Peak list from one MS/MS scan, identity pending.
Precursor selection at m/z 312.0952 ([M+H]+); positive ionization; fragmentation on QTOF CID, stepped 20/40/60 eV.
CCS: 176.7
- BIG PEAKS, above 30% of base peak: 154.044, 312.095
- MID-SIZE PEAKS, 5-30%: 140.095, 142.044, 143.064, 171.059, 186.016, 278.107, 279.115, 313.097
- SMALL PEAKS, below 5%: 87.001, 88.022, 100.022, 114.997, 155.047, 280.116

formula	C12H17N5OS2
smiles	CC(C)(C)c1nnc(CSc2nnc(NC3CC3)s2)o1
